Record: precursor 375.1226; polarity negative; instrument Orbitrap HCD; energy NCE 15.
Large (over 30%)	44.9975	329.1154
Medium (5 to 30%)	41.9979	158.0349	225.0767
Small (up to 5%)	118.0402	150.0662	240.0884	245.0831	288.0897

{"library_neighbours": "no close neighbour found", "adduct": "[M+HCOO]-", "formula": "C15H15FN6O2", "neutral_losses": "CH2O2 (formic acid from the adduct) to 329.1154", "diagnostic_ions": "41.9979 = cyanate", "smiles": "Cc1noc(C2CC(F)CN2C(=O)Cn2nnc3ccccc32)n1"}
